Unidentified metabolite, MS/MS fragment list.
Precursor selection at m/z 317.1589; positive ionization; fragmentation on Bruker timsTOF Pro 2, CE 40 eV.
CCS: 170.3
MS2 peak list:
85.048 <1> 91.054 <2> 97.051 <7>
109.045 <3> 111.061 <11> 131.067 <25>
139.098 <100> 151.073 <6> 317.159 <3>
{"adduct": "[M+H]+", "neutral_mass": "316.1511", "precursor_ion": "C14H20F3N4O+", "fragments": "139.098 C6H11N4+, 131.067 C7H9F2+, 111.061 C7H8F+", "formula": "C14H19F3N4O", "rdbe": "6", "groups": "amide; trifluoromethyl", "smiles": "CC1CN(C(=O)C2CCCC(C(F)(F)F)C2)c2ncnn2C1"}
